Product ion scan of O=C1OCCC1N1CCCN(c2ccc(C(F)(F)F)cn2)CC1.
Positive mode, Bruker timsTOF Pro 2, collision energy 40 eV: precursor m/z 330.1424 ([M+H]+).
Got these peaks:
strong (>30%): 203.0796 [C9H10F3N2+] 175.0485 [C7H6F3N2+]
medium (5-30%): 142.0871 [C7H12NO2+] 189.0643 [C8H8F3N2+] 114.0559 [C5H8NO2+] 215.0798 [C10H10F3N2+] 140.0717 [C7H10NO2+]
weak (<5%): 201.0640 [C9H8F3N2+] 229.0953 [C11H12F3N2+] 191.0798 [C8H10F3N2+] 146.0219 [C6H3F3N+] 330.1431 [C15H19F3N3O2+] 112.0767 [C6H10NO+]
